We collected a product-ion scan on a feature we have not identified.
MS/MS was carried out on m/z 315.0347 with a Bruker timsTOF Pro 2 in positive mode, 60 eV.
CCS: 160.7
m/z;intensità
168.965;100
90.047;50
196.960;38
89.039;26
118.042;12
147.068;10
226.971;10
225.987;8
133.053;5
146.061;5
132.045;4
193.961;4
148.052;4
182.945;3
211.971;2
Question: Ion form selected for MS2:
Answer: [M+H]+
Question: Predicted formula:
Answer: C12H15BrN2O3
Question: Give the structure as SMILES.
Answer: COC(=O)c1ccc(Br)cc1CN(C)CC(N)=O
